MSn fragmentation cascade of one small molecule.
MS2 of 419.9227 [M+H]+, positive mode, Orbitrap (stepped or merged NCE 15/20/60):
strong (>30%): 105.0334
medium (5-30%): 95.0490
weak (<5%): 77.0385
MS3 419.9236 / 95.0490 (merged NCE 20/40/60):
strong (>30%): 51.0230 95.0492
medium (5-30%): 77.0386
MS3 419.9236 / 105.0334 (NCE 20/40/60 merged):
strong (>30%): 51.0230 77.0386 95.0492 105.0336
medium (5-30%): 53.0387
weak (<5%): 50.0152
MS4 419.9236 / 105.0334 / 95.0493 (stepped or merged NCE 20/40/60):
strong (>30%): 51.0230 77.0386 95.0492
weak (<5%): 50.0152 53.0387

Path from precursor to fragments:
C17H12Br2NO2+, minus C11H5Br2NO gives C6H7O+
C17H12Br2NO2+, minus C10H7Br2NO gives C7H5O+
FORMULA	C17H11Br2NO2
NAME	Broxaldine
SMILES	Cc1ccc2c(Br)cc(Br)c(OC(=O)c3ccccc3)c2n1
